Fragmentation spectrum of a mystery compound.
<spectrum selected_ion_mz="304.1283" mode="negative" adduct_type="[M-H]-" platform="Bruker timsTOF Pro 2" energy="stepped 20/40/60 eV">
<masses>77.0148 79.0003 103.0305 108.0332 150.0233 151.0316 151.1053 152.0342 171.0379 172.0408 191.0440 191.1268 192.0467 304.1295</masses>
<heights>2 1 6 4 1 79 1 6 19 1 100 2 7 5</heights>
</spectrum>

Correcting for [M-H]-, the parent compound comes out at 304.1283 + 1.0073 = 305.1356 Da.
formula_candidates=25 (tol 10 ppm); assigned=C13H18F3N3O2; error=+1.5 ppm; rdbe=5
Annotated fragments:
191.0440 C7H6F3N2O-, loss of C6H11NO
171.0379 C7H5F2N2O-, loss of C6H12FNO
151.0316 C7H4FN2O-, loss of C6H13F2NO
108.0332 C5H4N2O-, loss of C8H13F3NO
103.0305 C6H3N2-, loss of C7H14F3NO2
Annotated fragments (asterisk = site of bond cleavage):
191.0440 *Nc1ccnc(OCC(F)(F)F)c1
108.0332 *Nc1ccnc(O*)c1
The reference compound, CCC(CC)NC(=O)Nc1ccnc(OCC(F)(F)F)c1, has the formula C13H18F3N3O2.
